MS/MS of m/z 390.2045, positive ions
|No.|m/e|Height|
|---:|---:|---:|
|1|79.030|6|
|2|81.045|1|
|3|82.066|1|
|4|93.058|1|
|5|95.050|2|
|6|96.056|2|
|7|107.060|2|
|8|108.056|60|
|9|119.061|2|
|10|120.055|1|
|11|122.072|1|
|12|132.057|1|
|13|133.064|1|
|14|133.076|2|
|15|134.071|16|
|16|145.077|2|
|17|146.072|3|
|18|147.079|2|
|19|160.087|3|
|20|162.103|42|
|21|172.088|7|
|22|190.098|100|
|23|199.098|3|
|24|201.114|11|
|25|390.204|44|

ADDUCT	[M+H]+
NEUTRAL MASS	389.1964
CANDIDATE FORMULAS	C21H23N7O (+2.1 ppm), C12H30Cl2FN9 (-3.3 ppm), C15H25F2N7O3 (-3.8 ppm), C26H25F2N (+4.4 ppm), C17H31ClF3NO3 (+7.1 ppm); 69 CHNOPSFCl formulas within 10 ppm
FORMULA	C21H23N7O
FRAGMENTS	201.114 C11H13N4+; 190.098 C10H12N3O+; 162.103 C9H12N3+; 134.071 C7H8N3+; 108.056 C5H6N3+
RDBE	14
SMILES	N(C(=O)C1CCN(c2cnccn2)CC1)c1ccc(-c2nc(C3CC3)n[nH]2)cc1
INSTRUMENT	Bruker timsTOF Pro 2
COLLISION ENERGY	stepped 20/40/60 eV
CCS	206.6
